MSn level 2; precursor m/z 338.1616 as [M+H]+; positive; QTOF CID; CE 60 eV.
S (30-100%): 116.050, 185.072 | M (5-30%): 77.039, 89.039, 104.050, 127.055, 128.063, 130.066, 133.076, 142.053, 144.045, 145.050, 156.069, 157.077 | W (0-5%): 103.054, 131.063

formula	C18H19N5O2
smiles	Cc1nn(-c2ccccc2)cc1C(=O)NC1CC(O)C1n1cccn1
name	N-[(1S,2R,3R)-3-hydroxy-2-(1H-pyrazol-1-yl)cyclobutyl]-3-methyl-1-phenyl-1H-pyrazole-4-carboxamide
